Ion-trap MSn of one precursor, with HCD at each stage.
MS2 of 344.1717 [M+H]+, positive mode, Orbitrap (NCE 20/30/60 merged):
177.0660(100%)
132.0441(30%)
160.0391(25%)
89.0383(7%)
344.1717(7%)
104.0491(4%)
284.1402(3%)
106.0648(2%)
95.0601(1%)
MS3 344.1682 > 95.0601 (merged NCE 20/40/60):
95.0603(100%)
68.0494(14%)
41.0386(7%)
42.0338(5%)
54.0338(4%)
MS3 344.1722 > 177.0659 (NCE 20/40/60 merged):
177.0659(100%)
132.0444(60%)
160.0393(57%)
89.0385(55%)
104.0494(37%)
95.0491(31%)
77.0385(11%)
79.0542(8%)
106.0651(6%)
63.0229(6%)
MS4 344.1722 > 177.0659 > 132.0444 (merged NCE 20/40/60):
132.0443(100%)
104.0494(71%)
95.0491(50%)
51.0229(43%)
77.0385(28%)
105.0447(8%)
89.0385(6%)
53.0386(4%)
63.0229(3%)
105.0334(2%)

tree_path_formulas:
C17H22N5O3+ -(C12H15N3O3)-> C5H7N2+
C17H22N5O3+ -(C8H13N3O)-> C9H9N2O2+ -(CH3NO)-> C8H6NO+
Question: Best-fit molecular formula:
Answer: C17H21N5O3
Question: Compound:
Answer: ({4-[4-(3-methyl-1,2,4-oxadiazol-5-yl)piperidine-1-carbonyl]phenyl}methyl)urea
Question: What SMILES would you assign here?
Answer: Cc1noc(C2CCN(C(=O)c3ccc(CNC(N)=O)cc3)CC2)n1
